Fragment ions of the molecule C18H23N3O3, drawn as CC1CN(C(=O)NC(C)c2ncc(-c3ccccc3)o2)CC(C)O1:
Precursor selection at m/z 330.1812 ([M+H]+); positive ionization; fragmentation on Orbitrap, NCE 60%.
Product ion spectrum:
Large at m/z 117.070 / 172.076 [C11H10NO+].
Medium at m/z 55.018 [C3H3O+] / 56.013 [C2H2NO+] / 84.044 [C4H6NO+] / 91.054 / 98.096 [C6H12N+] / 109.039 [C5H5N2O+] / 115.054 / 116.107 [C6H14NO+] / 127.050 [C5H7N2O2+] / 161.071.
